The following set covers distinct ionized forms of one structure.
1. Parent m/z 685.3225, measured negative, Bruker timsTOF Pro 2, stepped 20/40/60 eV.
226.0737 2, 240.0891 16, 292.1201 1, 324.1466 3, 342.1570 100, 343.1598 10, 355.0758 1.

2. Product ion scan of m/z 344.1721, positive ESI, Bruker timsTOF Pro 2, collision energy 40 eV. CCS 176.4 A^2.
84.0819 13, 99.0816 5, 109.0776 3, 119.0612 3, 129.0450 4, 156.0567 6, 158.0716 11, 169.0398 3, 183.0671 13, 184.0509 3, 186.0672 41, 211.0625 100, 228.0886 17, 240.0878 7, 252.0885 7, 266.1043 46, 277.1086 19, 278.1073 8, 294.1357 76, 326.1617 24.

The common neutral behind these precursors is 343.1649 from 685.3225 as [2M-H]-; 343.1648 from 344.1721 as [M+H]+.
MolecularFormula: C17H21N5O3
Peak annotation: from the [M+H]+ precursor, 326.1617 C17H20N5O2+; 294.1357 C16H16N5O+; 277.1086 C16H13N4O+; 266.1043 C14H12N5O+; 211.0625 C11H7N4O+
What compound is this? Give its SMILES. COCCC(C)(O)CNc1nc2c(cnn2-c2ccccc2)c(=O)[nH]1
